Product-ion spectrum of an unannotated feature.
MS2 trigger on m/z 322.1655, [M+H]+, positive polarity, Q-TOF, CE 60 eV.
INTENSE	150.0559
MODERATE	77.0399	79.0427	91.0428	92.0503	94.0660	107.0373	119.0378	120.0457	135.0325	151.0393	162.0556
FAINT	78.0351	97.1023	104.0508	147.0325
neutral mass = 321.1576
fragments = 162.0556 C9H8NO2+, 150.0559 C8H8NO2+, 107.0373 C6H5NO+
formula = C17H23NO5
rdbe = 7
smiles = c1(C(=O)O)ccc(NC(=O)COC2CCCC(C)C2)cc1OC
